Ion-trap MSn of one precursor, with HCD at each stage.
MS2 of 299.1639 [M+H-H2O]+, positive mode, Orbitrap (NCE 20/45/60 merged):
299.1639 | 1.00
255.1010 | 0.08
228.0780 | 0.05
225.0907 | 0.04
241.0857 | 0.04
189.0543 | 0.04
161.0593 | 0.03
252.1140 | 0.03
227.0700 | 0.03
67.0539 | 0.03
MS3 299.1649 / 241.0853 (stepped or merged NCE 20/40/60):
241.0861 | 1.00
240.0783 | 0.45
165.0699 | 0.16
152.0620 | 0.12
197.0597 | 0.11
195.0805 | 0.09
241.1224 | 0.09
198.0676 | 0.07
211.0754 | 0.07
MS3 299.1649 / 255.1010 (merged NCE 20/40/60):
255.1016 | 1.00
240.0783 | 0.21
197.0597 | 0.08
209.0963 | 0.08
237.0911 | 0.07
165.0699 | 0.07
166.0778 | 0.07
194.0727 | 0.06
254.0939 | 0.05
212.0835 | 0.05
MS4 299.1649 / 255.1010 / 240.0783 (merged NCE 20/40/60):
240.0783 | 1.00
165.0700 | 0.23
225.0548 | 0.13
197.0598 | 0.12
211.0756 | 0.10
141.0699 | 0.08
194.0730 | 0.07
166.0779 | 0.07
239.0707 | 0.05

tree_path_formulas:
C19H23O3+, minus C4H10 gives C15H13O3+
C19H23O3+, minus C3H8 gives C16H15O3+, minus CH3 gives C15H12O3+
1. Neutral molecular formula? C19H24O4
2. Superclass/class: Carbonyl compounds
3. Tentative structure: CCC(C)C=C(C)C=CC(=O)Cc1cc(O)c(C)c(O)c1C=O
4. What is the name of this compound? 6-[(3E,5E,7S)-5,7-dimethyl-2-oxonona-3,5-dienyl]-2,4-dihydroxy-3-methylbenzaldehyde
5. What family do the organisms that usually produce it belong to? Trichocomaceae
